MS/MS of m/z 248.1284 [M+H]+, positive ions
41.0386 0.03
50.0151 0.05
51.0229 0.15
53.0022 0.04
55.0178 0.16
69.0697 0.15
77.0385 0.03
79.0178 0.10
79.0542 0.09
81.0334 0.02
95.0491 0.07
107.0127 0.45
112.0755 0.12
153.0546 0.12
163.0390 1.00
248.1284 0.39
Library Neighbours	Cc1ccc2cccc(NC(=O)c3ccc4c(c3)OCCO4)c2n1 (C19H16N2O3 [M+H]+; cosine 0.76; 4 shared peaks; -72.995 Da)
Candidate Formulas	C14H17NO3 (+1.1 ppm), C12H19F2NS (+2.0 ppm), C11H18FNO4 (-3.5 ppm), C9H18ClN5O (+4.6 ppm); 5 CHNOPSFCl formulas within 5 ppm
Formula	C14H17NO3
Fragments	163.0390 C9H7O3+, 112.0755 C6H10NO+, 107.0127 C6H3O2+, 79.0542 C6H7+, 79.0178 C5H3O+, 69.0697 C5H9+, 55.0178 C3H3O+, 51.0229 C4H3+
Neutral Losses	C5H11N (piperidine) to 163.0390
Class	N-acylpiperidines
Groups	amide; benzene ring; piperidine
Smiles	O=C(c1ccc2c(c1)OCCO2)N1CCCCC1
Instrument	Orbitrap ID-X, MSn scans merged into one pseudo-MS2
Collision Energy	NCE 20/40/45/60 merged
